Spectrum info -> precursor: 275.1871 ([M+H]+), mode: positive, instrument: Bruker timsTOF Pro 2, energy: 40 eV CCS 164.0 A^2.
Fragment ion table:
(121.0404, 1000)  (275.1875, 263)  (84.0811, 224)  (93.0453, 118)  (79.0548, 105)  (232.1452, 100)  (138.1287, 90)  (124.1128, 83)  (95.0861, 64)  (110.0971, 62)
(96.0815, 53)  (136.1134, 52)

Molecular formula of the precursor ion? C15H23N4O+. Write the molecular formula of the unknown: C15H22N4O. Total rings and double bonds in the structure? 7. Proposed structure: Cc1ncncc1C(=O)N1CCCC1C1CCCN1C.
